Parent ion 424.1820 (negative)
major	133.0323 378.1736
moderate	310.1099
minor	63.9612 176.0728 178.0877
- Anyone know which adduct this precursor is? [M+HCOO]-
- Molecule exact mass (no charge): 379.1817
- What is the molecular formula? C20H29NO4S
- Assign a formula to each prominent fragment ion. 378.1736 C20H28NO4S-; 133.0323 C5H9O2S-
- Proposed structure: c1ccc(OC2CCCC2)c(CNC(=O)CCS(=O)(=O)C2CCCC2)c1
- MS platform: Bruker timsTOF Pro 2
- CE: 20/40/60 eV combined
- CCS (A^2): 212.0
